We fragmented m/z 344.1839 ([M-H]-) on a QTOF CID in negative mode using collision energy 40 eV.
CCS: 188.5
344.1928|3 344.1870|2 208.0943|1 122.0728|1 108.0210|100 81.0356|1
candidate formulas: C16H23N7O2 (-0.4 ppm), C13H24FN7O3 (-3.7 ppm), C18H29F2NOS (-7.6 ppm); 32 CHNOPSFCl formulas within 10 ppm
formula: C16H23N7O2
fragments: 108.0210 C4H2N3O-
smiles: O=C(CN1CCOCC1)Nc1cnn(Cc2nnc3n2CCCC3)c1
name: 2-(morpholin-4-yl)-N-[1-({5H,6H,7H,8H-[1,2,4]triazolo[4,3-a]pyridin-3-yl}methyl)-1H-pyrazol-4-yl]acetamide
